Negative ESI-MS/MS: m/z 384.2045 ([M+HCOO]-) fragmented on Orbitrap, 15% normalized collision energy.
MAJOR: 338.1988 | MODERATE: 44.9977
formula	C19H25N5O
fragments	338.1988 C19H24N5O-
neutral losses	CH2O2 (formic acid from the adduct) to 338.1988
smiles	Cc1ccc(Nc2cccc(C(=O)NCC3(C)CCNCC3)c2)nn1
